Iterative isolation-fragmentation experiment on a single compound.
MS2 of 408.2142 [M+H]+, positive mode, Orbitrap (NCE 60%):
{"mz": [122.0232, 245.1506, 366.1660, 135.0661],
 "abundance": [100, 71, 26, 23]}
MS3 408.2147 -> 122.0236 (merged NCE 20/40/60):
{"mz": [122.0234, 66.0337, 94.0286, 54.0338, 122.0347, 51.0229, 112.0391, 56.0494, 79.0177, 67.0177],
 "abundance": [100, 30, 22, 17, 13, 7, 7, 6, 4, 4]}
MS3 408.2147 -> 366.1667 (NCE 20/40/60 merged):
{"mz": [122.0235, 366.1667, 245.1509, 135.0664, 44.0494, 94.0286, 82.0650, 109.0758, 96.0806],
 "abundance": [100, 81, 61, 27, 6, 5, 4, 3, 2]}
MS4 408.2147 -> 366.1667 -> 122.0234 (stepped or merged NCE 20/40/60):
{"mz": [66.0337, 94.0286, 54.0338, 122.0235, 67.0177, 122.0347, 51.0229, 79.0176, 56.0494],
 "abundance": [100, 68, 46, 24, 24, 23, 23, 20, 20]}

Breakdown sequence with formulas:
C21H26N7O2+ -(C15H22N6)-> C6H4NO2+
C21H26N7O2+ -(C3H6)-> C18H20N7O2+ -(C12H16N6)-> C6H4NO2+
Q: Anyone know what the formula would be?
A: C21H25N7O2
Q: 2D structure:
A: Cc1nnc2ccc(N3CC4CN(C(=O)c5ccc(OC(C)C)nc5)CC4C3)nn12
